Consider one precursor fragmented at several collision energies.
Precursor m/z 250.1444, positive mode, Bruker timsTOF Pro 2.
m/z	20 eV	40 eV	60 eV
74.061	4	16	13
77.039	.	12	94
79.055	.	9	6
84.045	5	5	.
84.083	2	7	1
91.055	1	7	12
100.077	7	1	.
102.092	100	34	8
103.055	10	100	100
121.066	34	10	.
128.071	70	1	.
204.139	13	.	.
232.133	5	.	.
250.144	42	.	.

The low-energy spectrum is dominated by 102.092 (C5H12NO+), the high-energy spectrum by 103.055 (C8H7+).
Ion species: [M+H]+
What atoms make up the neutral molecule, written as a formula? C14H19NO3
Molecular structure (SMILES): c1ccc(CC(O)C(=O)N2CCCOCC2)cc1
